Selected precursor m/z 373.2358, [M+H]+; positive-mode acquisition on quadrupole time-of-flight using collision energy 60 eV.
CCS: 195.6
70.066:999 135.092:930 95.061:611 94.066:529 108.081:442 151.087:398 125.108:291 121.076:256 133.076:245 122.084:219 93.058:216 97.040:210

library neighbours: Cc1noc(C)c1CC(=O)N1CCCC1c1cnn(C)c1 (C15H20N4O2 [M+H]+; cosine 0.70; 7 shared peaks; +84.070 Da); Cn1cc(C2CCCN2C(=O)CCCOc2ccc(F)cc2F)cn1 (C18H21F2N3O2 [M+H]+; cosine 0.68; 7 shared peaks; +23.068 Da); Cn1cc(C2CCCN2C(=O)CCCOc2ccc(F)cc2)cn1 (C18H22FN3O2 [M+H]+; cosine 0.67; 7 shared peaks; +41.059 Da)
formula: C19H28N6O2
precursor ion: C19H29N6O2+
fragments: 151.087 C8H11N2O+; 135.092 C8H11N2+; 125.108 C7H13N2+; 121.076 C7H9N2+; 108.081 C7H10N+; 95.061 C5H7N2+; 94.066 C6H8N+; 70.066 C4H8N+
groups: urea, pyrrolidine, pyrazole
smiles: C1CCC(c2noc(C(C)NC(=O)N3CCCC3c3cnn(C)c3)n2)CC1
